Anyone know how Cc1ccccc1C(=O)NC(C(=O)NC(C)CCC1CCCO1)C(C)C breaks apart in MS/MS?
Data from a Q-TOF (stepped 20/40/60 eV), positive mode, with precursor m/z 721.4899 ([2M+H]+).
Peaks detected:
144.1386 (1.00)[C8H18NO+] 361.2486 (0.67)[C21H33N2O3+] 127.1136 (0.20)[C8H15O+] 218.1188 (0.13)[C13H16NO2+] 119.0467 (0.12) 119.0494 (0.11)[C8H7O+] 190.1235 (0.06)[C12H16NO+] 71.0494 (0.04)[C4H7O+] 109.1029 (0.04)[C8H13+]
